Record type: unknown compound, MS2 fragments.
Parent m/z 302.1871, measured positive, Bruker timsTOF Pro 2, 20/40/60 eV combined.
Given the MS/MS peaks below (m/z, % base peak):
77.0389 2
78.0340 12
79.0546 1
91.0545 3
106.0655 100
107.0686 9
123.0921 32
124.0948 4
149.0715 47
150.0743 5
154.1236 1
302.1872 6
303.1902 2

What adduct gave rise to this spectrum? [M+H]+. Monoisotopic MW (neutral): 301.1790. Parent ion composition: C17H24N3O2+. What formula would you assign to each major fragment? 149.0715 C8H9N2O+; 123.0921 C7H11N2+; 106.0655 C7H8N+; 78.0340 C5H4N+. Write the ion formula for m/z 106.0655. C7H8N+. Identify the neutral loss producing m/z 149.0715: C9H15NO. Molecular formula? C17H23N3O2. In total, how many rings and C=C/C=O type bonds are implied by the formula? 8. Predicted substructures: urea, pyridine. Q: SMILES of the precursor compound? CC(NC(=O)NCC12CC1COC21CCC1)c1ccccn1.
